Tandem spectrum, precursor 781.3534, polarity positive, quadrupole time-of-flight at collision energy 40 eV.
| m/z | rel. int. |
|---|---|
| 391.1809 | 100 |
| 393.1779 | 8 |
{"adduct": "[2M+H]+", "formula": "C19H26N4O3S"}
